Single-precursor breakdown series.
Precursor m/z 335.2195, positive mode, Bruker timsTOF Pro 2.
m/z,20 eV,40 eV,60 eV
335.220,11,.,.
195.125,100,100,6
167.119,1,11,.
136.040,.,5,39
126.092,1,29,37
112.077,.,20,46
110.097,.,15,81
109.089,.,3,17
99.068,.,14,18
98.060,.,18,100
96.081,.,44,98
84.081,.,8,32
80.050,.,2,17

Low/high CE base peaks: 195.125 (C9H15N4O+) / 98.060 (C5H8NO+).
Question: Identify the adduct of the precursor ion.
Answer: [M+H]+
Question: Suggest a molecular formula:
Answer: C16H26N6O2
Question: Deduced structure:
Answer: CC(C)CCc1noc(CN2CCCC(O)(Cn3ccnn3)C2)n1
